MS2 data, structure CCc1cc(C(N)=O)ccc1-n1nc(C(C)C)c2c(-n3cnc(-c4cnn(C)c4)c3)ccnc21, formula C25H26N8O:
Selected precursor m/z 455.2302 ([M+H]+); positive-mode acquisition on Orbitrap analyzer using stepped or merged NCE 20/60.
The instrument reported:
- BIG PEAKS (> 30 %): 455.231
- MID-SIZE PEAKS (5–30 %): 95.060, 122.071, 277.109, 105.045, 439.200, 149.082
- SMALL PEAKS (≤ 5 %): 234.103, 291.125, 249.078, 68.049, 264.101
